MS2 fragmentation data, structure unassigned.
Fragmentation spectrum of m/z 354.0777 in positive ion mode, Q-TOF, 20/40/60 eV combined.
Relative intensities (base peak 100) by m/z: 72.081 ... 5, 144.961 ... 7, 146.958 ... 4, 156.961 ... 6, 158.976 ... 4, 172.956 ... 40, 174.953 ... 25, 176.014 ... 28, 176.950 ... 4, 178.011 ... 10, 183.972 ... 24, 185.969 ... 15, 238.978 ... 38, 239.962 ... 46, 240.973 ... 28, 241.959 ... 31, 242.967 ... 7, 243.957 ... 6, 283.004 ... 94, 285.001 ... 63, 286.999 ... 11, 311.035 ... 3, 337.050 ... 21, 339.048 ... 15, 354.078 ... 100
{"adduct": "[M+H]+", "neutral_mass": "353.0698", "fragments": "283.004 C12H9Cl2N2O2+, 239.962 C10H4Cl2NO2+, 238.978 C10H5Cl2N2O+", "formula": "C16H17Cl2N3O2", "smiles": "CC1(C)CN(C(=O)c2cc(-c3ccc(Cl)cc3Cl)on2)CCN1"}
